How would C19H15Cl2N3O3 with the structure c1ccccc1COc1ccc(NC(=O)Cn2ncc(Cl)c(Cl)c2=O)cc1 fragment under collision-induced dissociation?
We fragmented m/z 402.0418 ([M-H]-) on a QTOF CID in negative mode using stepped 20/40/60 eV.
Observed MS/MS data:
TALL at m/z 176.963 [C5H3Cl2N2O-] / 134.025 [C7H4NO2-].
MEDIUM at m/z 310.987 [C12H7Cl2N3O3-].
